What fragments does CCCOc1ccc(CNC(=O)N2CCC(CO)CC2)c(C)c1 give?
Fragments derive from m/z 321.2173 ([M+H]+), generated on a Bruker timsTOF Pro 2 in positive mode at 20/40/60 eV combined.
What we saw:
dominant [above 30% of base peak]: m/z 121.065 [C8H9O+]; 142.087 [C7H12NO2+]; 163.112 [C11H15O+]
intermediate [5-30%]: m/z 77.039 [C6H5+]; 81.070 [C6H9+]; 91.055 [C7H7+]; 105.070 [C8H9+]; 171.113 [C8H15N2O2+]
minor [below 5%]: m/z 79.054 [C6H7+]; 93.070 [C7H9+]; 98.097 [C6H12N+]; 99.081 [C6H11O+]; 135.081 [C9H11O+]
